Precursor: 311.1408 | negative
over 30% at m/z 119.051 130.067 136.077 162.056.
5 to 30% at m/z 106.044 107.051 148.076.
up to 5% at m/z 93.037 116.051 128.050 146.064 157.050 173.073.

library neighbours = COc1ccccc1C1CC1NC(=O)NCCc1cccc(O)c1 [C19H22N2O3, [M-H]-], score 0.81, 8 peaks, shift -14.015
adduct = [M-H]-
candidate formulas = C18H20N2O3 (+2.2 ppm), C12H22F2N2O5 (-5.1 ppm), C10H25ClN6OS (-5.9 ppm), C13H26FO5P (-6.8 ppm); 36 CHNOPSFCl formulas within 10 ppm
formula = C18H20N2O3
smiles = O=C(NCCc1cccc(O)c1)NC1c2ccccc2CC1O
instrument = Bruker timsTOF Pro 2
collision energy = 40 eV
ccs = 172.5
